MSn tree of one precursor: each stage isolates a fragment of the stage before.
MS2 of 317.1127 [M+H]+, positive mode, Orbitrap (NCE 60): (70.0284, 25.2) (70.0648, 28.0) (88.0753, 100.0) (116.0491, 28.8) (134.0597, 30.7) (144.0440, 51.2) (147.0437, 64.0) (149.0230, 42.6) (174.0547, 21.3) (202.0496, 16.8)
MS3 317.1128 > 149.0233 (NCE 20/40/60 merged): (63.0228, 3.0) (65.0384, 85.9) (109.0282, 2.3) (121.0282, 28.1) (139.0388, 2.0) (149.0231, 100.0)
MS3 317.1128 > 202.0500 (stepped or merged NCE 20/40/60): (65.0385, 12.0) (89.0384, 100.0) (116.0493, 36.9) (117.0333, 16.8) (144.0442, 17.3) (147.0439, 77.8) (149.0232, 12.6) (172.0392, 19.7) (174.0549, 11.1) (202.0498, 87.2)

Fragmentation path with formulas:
C16H17N2O5+ -(C5H9NO2)-> C11H8NO3+
{"formula": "C16H16N2O5", "smiles": "O=C(Cc1cc(-c2ccc3c(c2)OCO3)on1)N1CCOCC1"}
